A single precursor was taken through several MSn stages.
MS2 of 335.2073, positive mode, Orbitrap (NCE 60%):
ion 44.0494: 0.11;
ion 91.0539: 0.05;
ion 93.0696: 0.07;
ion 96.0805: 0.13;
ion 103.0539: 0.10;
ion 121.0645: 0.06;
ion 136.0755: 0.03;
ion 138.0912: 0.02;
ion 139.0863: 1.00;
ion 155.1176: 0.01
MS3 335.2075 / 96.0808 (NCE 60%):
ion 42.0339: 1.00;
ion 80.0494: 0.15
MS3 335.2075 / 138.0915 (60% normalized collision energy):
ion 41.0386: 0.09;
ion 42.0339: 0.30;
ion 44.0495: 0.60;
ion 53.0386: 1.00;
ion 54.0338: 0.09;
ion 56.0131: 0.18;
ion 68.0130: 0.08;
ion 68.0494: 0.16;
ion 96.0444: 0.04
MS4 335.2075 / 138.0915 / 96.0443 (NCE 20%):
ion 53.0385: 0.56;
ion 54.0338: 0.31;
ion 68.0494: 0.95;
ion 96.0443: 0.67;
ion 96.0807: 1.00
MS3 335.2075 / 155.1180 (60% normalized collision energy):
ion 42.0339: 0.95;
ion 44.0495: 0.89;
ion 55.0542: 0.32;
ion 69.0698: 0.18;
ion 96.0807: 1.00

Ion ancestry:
C17H27N4O3+, minus C11H17N3O3 gives C6H10N+
C17H27N4O3+, minus C9H15N3O2 gives C8H12NO+, minus C3H6 gives C5H6NO+
C17H27N4O3+, minus C9H12N2O2 gives C8H15N2O+
adduct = [M+H]+
formula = C17H26N4O3
smiles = CNC(=O)CN1CCC(NC(=O)N2CCC(c3ccco3)C2)CC1
